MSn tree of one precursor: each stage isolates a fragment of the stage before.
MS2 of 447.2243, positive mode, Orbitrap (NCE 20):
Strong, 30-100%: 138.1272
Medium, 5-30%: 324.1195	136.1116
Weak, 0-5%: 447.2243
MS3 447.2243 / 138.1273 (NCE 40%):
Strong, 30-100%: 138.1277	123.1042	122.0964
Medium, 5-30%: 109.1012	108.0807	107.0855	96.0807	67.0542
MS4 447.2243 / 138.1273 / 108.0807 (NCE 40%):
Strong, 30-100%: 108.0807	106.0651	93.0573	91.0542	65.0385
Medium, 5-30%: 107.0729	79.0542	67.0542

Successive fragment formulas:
C28H29F2N2O+, minus C19H13F2NO gives C9H16N+, minus C2H6 gives C7H10N+
adduct: [M+H-H2O]+
formula: C28H30F2N2O2
smiles: CC1(C)C=C(CN2CC(=Cc3ccc(F)cc3)C(=O)C(=Cc3ccc(F)cc3)C2)C(C)(C)N1O
